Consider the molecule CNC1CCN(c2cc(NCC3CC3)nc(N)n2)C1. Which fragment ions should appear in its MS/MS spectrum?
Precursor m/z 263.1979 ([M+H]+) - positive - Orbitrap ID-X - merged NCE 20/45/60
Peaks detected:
263.1982 999
55.0542 195
178.1090 155
232.1562 129
209.1513 98
204.1247 79
190.1090 73
150.0774 63
138.0774 58
192.1246 51
119.0603 31
70.0650 30
